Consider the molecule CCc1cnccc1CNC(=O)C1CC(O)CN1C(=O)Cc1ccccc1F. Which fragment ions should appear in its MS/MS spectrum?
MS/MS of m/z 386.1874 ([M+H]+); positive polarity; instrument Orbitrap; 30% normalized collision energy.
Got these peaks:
386.1869 6
250.1550 8
250.0875 9
222.0926 47
137.1073 6
86.0600 100
